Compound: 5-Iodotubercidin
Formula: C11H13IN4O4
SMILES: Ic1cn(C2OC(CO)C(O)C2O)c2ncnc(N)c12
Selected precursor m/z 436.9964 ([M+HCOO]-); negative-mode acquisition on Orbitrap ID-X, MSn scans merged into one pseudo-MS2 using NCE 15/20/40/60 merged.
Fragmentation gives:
Product m/z	intensity %	Ion
390.9894	100	C11H12IN4O4-
258.9477	69
126.9048	54	I-
44.9978	19
436.9953	5
